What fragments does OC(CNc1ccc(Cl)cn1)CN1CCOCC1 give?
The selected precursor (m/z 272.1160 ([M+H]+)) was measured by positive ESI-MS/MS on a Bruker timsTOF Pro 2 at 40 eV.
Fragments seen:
185.048 35
167.038 19
155.037 4
144.103 9
141.022 100
132.068 5
131.061 7
126.092 10
114.092 2
111.995 11
100.076 46
70.065 4
CCS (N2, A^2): 158.8
